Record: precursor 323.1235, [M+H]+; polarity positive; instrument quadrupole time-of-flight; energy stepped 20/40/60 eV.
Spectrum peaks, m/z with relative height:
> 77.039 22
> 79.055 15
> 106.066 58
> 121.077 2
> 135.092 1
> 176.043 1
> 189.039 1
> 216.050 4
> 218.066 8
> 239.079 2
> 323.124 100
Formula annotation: C14H13F3N6. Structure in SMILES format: FC(F)(F)c1cc(N(C)Cc2ccc(C)cn2)n2ncnc2n1. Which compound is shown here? N-methyl-N-[(5-methylpyridin-2-yl)methyl]-5-(trifluoromethyl)-[1,2,4]triazolo[1,5-a]pyrimidin-7-amine.
